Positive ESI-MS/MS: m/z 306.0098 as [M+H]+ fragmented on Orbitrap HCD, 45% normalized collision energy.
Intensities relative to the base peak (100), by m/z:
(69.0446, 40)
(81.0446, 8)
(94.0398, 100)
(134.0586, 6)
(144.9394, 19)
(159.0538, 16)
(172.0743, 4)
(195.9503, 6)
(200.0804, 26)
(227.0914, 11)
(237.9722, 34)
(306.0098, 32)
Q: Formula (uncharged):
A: C10H8BrN7
Q: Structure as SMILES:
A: Nc1nc(-n2cccn2)nc(-n2cccn2)c1Br
Q: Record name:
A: Taminadenant
